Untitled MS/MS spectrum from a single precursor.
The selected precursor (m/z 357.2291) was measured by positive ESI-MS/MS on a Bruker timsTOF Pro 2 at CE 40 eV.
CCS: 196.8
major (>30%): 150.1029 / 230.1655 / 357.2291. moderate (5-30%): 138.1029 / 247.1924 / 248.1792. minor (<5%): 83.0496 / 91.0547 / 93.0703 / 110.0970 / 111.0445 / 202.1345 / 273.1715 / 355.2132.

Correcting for [M+H]+, the parent compound comes out at 357.2291 - 1.0073 = 356.2218 Da.
Accurate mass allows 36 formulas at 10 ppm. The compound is C20H28N4O2 (+1.7 ppm, 9 rings plus double bonds).
Key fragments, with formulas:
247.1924 C14H23N4+, loss of C6H6O2
230.1655 C14H20N3+, loss of C6H9NO2
150.1029 C8H12N3+, loss of C12H17NO2
138.1029 C7H12N3+, loss of C13H17NO2
93.0703 C7H9+, loss of C13H20N4O2
These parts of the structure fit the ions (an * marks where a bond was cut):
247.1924 *NC12CCCC1N(c1cc(C)nc(CC)n1)CC2
230.1655 *C12CCCC1N(c1cc(C)nc(CC)n1)CC2
150.1029 *CN(*)c1cc(C)nc(CC)n1
138.1029 *N(*)c1cc(C)nc(CC)n1
So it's CCc1nc(C)cc(N2CCC3(NC(=O)C4C5COCC54)CCCC23)n1, which fits C20H28N4O2.
